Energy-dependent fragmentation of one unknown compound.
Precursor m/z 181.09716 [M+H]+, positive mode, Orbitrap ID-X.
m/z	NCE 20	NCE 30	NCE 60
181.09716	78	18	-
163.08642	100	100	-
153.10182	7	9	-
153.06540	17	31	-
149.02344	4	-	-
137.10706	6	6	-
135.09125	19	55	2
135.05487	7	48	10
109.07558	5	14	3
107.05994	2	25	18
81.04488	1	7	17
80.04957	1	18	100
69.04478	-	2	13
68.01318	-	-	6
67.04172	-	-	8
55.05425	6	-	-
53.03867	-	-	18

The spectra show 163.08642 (C9H11N2O+) as the strongest signal at low energy, with 80.04957 (C5H6N+) taking its place at high energy.
Question: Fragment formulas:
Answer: 163.08642 C9H11N2O+; 153.06540 C7H9N2O2+; 135.09125 C8H11N2+; 135.05487 C7H7N2O+; 109.07558 C6H9N2+; 107.05994 C6H7N2+; 81.04488 C4H5N2+; 80.04957 C5H6N+
Question: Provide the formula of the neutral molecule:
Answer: C9H12N2O2
Question: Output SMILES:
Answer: CCn1cc(C(=O)O)c(C2CC2)n1
